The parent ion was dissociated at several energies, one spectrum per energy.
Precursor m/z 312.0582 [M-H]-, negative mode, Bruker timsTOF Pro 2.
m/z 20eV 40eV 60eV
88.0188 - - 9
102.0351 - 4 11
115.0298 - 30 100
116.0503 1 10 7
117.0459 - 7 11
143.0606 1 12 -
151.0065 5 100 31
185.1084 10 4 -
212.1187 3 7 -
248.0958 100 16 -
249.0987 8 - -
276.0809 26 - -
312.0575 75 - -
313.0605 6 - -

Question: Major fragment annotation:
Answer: 276.0809 C13H14N3O2S-; 102.0351 C7H4N-
Question: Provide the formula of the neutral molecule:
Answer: C13H16ClN3O2S
Question: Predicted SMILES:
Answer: N#Cc1ccc(S(=O)(=O)NCCC2CCCN2)c(Cl)c1
